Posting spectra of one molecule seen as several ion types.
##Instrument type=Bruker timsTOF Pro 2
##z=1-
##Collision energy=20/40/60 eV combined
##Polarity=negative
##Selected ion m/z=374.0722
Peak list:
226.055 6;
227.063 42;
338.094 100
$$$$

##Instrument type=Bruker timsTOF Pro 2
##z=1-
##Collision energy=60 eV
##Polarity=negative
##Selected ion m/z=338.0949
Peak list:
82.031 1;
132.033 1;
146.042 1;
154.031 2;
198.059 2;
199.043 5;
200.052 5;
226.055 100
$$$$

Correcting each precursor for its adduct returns 339.1028 from 374.0722 as [M+Cl]-; 339.1022 from 338.0949 as [M-H]-.
{"formula": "C18H14FN3O3", "fragments": "from the [M+Cl]- precursor, 338.094 C18H13FN3O3-", "smiles": "O=C1CCC(C(=O)Nc2ccc3nc(-c4ccc(F)cc4)oc3c2)N1"}
